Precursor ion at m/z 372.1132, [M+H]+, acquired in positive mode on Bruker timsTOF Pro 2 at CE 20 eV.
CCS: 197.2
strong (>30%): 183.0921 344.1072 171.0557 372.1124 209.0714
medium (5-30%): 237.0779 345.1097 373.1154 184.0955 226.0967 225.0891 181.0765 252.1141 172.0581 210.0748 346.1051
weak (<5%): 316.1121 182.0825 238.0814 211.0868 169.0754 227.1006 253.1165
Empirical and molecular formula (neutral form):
C17H17N5O3S
What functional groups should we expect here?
amide, benzene ring, pyridine
Top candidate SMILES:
Cc1c(C(=O)NC2CCS(=O)(=O)C2)nnn1-c1cccc2ncccc12
